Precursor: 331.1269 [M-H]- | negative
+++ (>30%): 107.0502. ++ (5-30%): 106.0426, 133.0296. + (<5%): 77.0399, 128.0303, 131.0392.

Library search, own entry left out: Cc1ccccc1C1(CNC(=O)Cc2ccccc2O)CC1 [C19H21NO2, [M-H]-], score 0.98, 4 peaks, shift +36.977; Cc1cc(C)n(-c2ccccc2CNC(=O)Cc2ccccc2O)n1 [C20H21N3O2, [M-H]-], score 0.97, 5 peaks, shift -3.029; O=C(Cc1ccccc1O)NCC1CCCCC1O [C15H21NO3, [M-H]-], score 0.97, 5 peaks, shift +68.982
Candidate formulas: C18H18F2N2O2 (+1.6 ppm), C21H20N2S (-1.6 ppm), C8H16F4N8O2 (+2.8 ppm), C12H20F4N2O4 (-5.2 ppm); 60 CHNOPSFCl formulas within 10 ppm
What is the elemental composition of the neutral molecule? C18H18F2N2O2
Precursor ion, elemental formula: C18H17F2N2O2-
Can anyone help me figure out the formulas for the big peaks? 133.0296 C8H5O2-; 107.0502 C7H7O-; 106.0426 C7H6O-; 77.0399 C6H5-
Give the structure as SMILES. O=C(Cc1ccccc1O)NC1CCN(c2ccc(F)cc2F)C1
Instrument: Bruker timsTOF Pro 2
Energy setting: 60 eV
Collision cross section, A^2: 174.9
